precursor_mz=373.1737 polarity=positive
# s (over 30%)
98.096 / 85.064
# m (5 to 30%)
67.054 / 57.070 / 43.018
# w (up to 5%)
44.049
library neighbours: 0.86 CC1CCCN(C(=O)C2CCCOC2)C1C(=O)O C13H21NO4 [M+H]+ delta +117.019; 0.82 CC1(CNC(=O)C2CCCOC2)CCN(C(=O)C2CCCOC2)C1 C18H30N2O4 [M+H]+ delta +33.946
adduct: [M+H]+
neutral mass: 372.1661
candidate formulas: C18H23F3N2O3 (+0.9 ppm), C15H28Cl2F2N4 (+1.4 ppm), C15H24F4N2O4 (-2.1 ppm), C14H22F2N8S (+2.2 ppm), C13H24ClF3N6O (+3.2 ppm); 38 CHNOPSFCl formulas within 5 ppm
formula: C18H23F3N2O3
smiles: O=C(C1CCCCO1)N1CCC(COc2cccc(C(F)(F)F)n2)CC1
instrument: Orbitrap ID-X
collision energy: NCE 60%
